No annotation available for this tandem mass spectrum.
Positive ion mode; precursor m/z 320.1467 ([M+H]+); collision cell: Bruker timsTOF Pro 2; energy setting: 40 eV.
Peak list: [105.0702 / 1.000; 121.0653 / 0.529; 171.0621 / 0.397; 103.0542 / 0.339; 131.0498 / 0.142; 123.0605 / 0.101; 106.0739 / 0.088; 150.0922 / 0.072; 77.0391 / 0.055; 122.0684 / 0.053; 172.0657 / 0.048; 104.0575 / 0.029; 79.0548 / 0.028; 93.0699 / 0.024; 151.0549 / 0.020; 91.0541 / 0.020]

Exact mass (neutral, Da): 319.1384. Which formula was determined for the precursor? C18H20F2NO2+. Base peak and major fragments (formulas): 171.0621 C9H9F2O+; 123.0605 C8H8F+; 121.0653 C8H9O+; 105.0702 C8H9+; 103.0542 C8H7+. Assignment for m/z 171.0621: C9H9F2O+. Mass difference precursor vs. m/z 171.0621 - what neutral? C9H11NO. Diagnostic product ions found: 91.0541 = benzyl/tropylium, 77.0391 = phenyl. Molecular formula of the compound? C18H19F2NO2. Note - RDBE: 9. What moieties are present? amide, benzene ring. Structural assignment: Cc1ccccc1CC(=O)NC(C)c1cccc(OC(F)F)c1.
